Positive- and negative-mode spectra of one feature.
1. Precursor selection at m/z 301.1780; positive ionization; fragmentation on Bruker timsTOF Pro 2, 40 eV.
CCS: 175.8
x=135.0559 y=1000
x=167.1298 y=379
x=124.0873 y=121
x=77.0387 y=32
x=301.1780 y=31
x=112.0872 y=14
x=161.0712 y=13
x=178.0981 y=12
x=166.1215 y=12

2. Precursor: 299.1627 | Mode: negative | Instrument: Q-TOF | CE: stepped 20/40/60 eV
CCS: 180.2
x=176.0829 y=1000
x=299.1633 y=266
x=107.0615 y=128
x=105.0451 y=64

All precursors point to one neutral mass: 300.1707 from 301.1780 as [M+H]+, 300.1700 from 299.1627 as [M-H]-.
- MolecularFormula: C15H20N6O
- Give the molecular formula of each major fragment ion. from the [M-H]- precursor, 176.0829 C9H10N3O-, 107.0615 C6H7N2-, 105.0451 C6H5N2-
- Which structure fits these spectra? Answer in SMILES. CC(C)c1nnc2n1CCN(C(=O)c1n[nH]c3c1CCC3)C2
